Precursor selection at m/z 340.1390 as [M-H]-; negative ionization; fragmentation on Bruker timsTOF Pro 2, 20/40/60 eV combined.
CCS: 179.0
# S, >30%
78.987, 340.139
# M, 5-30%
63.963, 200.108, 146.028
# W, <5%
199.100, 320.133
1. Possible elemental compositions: C17H24FNO3S (+0.5 ppm), C14H29Cl2N3S (+1.0 ppm), C14H26Cl2FN3O (+7.6 ppm), C16H27Cl2F2N (-7.6 ppm), C9H21ClFN9O2 (-8.2 ppm); 43 CHNOPSFCl formulas within 10 ppm
2. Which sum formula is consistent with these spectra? C17H24FNO3S
3. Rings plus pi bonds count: 6
4. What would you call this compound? N-[cyclopentyl(2-fluorophenyl)methyl]-3-methanesulfonyl-2-methylpropanamide
5. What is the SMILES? CC(CS(C)(=O)=O)C(=O)NC(c1ccccc1F)C1CCCC1
